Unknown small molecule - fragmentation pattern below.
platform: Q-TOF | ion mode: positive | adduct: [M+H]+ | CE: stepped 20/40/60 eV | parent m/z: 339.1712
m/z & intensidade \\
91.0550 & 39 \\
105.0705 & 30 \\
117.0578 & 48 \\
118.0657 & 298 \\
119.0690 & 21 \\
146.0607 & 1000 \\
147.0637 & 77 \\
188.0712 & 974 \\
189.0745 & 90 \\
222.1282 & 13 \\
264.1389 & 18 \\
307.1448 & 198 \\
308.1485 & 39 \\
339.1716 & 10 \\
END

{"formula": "C20H22N2O3", "groups": "amide; methoxy; benzene ring", "smiles": "C1CN(C(C)=O)c2ccc(C(=O)NCc3ccccc3COC)cc21", "name": "1-acetyl-N-{[2-(methoxymethyl)phenyl]methyl}-2,3-dihydro-1H-indole-5-carboxamide"}
